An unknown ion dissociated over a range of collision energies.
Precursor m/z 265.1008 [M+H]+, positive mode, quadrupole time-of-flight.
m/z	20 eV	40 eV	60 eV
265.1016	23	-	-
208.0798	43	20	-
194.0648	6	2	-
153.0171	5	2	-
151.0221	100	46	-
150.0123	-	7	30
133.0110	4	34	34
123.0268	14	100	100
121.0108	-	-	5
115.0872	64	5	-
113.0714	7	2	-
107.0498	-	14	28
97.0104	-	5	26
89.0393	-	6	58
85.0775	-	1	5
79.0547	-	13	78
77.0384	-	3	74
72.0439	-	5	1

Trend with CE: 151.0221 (C8H7OS+) dominant early, 123.0268 (C7H7S+) dominant late.
- Which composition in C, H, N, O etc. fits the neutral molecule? C13H16N2O2S
- Best-matching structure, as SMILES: CN1CCN(C(=O)C2CC2c2ccsc2)CC1=O
